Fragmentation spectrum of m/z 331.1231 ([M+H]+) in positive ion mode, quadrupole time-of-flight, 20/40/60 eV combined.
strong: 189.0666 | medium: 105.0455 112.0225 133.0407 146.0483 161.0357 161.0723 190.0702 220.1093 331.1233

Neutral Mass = 330.1150
Precursor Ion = C16H19N4O2S+
Fragments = 189.0666 C10H9N2O2+; 161.0723 C9H9N2O+; 161.0357 C8H5N2O2+; 133.0407 C7H5N2O+; 112.0225 C5H6NS+
Formula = C16H18N4O2S
Rdbe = 10
Groups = amide, benzene ring, imidazole, thiazole
Smiles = CCn1c(=O)[nH]c2cc(C(=O)N(C)CCc3nccs3)ccc21
